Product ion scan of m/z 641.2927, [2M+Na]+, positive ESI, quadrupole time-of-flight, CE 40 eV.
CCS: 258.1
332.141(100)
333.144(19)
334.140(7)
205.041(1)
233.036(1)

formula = C15H23N3O2S
precursor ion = C30H46N6NaO4S2+
smiles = Cc1cc(C(=O)NC(C)(C)C(=O)NCC2CCCC2)ns1
